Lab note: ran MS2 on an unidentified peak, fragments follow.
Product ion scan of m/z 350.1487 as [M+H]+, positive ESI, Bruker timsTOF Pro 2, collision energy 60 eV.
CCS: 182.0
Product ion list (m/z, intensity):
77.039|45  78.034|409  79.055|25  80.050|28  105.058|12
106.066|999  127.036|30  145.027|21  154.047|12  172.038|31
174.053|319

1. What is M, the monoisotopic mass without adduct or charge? 349.1402
2. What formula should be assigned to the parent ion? C18H19F3N3O+
3. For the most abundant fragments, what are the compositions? 174.053 C8H7F3N+, 172.038 C8H5F3N+, 78.034 C5H4N+, 77.039 C6H5+
4. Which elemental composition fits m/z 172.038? C8H5F3N+
5. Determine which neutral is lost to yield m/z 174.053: C10H12N2O
6. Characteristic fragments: 77.039 = phenyl
7. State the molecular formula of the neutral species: C18H18F3N3O
8. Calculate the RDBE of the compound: 10
9. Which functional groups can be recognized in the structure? lactam; secondary amine; benzene ring; pyridine; trifluoromethyl
10. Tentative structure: CC(NC1CCN(c2ccc(C(F)(F)F)cc2)C1=O)c1ccccn1
